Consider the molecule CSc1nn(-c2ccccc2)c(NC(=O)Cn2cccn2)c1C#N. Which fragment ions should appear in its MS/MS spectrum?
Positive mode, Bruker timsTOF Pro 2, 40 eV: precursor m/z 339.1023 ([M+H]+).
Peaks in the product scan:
# BIG PEAKS, >30%
81.045 [C4H5N2+]
# MID-SIZE PEAKS, 5-30%
231.070 [C11H11N4S+], 243.070 [C12H11N4S+], 195.067 [C11H7N4+], 131.061
# SMALL PEAKS, <5%
196.074, 244.060 [C14H6N5+], 167.049, 216.054, 158.072, 214.044 [C11H8N3S+], 184.075, 168.057 [C10H6N3+], 253.054 [C13H9N4S+], 228.047
